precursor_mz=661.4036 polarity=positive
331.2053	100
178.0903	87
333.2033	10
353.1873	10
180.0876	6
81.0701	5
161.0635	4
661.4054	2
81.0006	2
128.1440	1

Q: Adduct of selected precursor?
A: [2M+H]+
Q: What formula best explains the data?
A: C16H30N2O3S
Q: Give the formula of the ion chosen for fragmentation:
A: C32H61N4O6S2+
Q: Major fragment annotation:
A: 331.2053 C16H31N2O3S+; 178.0903 C7H16NO2S+; 81.0701 C6H9+
Q: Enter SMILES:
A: CC1CCC(NC(=O)NC2CCC(S(C)(=O)=O)CC2)CC1C
Q: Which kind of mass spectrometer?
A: Bruker timsTOF Pro 2
Q: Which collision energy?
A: 20/40/60 eV combined
Q: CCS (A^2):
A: 265.1
